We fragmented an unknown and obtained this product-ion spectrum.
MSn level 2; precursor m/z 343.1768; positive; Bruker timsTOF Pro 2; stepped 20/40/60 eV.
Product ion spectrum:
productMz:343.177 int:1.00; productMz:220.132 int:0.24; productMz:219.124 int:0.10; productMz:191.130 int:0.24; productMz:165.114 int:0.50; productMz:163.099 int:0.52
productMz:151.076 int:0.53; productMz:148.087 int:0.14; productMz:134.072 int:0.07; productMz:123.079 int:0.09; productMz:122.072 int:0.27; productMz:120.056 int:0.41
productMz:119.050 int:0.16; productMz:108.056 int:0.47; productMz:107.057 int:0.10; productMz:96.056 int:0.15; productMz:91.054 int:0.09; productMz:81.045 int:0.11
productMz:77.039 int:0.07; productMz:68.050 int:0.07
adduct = [M+H]+
formula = C18H22N4O3
smiles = COc1ccc(OC(C)C(=O)N2CCN(c3cnccn3)CC2)cc1
